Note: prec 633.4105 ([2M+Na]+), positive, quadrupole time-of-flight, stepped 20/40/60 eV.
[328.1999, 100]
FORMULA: C17H27N3O2
RDBE: 6
